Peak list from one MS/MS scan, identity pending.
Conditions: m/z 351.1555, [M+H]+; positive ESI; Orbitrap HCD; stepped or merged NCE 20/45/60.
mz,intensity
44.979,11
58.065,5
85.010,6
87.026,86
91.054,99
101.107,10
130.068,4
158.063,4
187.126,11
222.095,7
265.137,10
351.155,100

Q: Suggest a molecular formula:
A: C18H26N2OS2
Q: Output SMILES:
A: O=C(CSCc1ccccc1)N1CCCN(C2CCSC2)CC1
